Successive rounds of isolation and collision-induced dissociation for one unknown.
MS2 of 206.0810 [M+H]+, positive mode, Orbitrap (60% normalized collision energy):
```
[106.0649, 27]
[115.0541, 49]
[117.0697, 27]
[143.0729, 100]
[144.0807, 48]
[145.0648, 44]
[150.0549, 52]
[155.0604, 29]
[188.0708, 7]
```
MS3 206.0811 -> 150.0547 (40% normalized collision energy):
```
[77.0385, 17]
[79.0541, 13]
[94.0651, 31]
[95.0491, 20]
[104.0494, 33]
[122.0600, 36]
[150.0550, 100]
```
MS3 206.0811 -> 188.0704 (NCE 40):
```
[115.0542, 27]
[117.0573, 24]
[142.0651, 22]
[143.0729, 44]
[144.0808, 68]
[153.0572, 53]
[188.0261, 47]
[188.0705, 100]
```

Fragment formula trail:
C11H12NO3+ -(C3H4O)-> C8H8NO2+
C11H12NO3+ -(H2O)-> C11H10NO2+
Deduce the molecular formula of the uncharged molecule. C11H11NO3. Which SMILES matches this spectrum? c12ccc(C(=O)O)cc1CCCC(=O)N2.
